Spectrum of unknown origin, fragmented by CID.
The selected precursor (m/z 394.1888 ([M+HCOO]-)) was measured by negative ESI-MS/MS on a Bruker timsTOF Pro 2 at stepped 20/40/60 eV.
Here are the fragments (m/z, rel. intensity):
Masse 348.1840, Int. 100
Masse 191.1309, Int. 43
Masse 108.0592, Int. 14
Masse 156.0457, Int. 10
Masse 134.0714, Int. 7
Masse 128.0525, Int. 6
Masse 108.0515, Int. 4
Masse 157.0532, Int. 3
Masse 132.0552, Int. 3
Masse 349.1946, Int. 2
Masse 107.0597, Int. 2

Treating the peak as [M+HCOO]- leaves a neutral of 394.1888 - 44.9982 = 349.1906 Da.
formula_candidates=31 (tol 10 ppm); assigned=C20H23N5O; error=+1.0 ppm; rdbe=12
Can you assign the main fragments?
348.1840 C20H22N5O-, loss of formic acid from the adduct (CH2O2)
191.1309 C10H15N4-, loss of C11H9NO3
156.0457 C10H6NO-, loss of C11H18N4O2
128.0525 C9H6N-, loss of C12H18N4O3
108.0592 C5H6N3-, loss of C16H18N2O3
Cleaved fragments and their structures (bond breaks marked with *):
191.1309 *N1CCC(Nc2ccc(C)nn2)CC1
156.0457 *C(=O)Cc1c[nH]c2ccccc12
128.0525 *Cc1c[nH]c2ccccc12
108.0592 *Nc1ccc(C)nn1
On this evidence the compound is 2-(1H-indol-3-yl)-1-{4-[(6-methylpyridazin-3-yl)amino]piperidin-1-yl}ethan-1-one (C20H23N5O), SMILES Cc1ccc(NC2CCN(C(=O)Cc3c[nH]c4ccccc34)CC2)nn1.
Be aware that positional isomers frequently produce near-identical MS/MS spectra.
